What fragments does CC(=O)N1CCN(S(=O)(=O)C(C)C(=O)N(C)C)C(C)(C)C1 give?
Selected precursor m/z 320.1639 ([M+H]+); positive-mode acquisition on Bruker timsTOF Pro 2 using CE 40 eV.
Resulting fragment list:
+++, above 30% of base peak:
140.109 [C8H14NO+] 72.082 [C4H10N+] 164.039 [C5H10NO3S+] 100.077 [C5H10NO+] 139.124 [C8H15N2+]
++, 5-30%:
98.097 [C6H12N+] 115.123 [C6H15N2+] 278.152 [C11H24N3O3S+] 177.070 [C6H13N2O2S+] 84.082 [C5H10N+] 219.080 [C8H15N2O3S+]
+, below 5%:
86.060 [C4H8NO+] 233.095 [C9H17N2O3S+] 72.046 [C3H6NO+] 141.139 70.066 [C4H8N+] 96.081 [C6H10N+]
CCS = 163.6
